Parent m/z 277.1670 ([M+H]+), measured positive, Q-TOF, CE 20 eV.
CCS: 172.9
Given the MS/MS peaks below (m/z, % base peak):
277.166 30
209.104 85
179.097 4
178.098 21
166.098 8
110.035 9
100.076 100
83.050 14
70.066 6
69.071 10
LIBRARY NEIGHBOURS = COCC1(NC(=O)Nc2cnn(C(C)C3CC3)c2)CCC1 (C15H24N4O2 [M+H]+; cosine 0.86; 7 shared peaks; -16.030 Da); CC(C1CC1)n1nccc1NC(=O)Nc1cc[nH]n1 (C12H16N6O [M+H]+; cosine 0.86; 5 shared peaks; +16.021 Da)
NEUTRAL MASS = 276.1586
CANDIDATE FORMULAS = C11H21FN4O3 (-0.2 ppm), C14H20N4O2 (+4.0 ppm), C9H21ClN8 (+7.1 ppm), C13H24O6 (+8.8 ppm), C9H18F2N8 (-9.1 ppm); 10 CHNOPSFCl formulas within 10 ppm
FORMULA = C14H20N4O2
SMILES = CC(C1CC1)n1cc(NC(=O)NC2C3COCC32)cn1
